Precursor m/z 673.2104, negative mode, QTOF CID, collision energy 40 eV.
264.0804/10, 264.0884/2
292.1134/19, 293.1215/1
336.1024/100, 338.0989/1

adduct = [2M-H]-
formula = C15H19N3O4S
fragments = 336.1024 C15H18N3O4S-
rdbe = 8
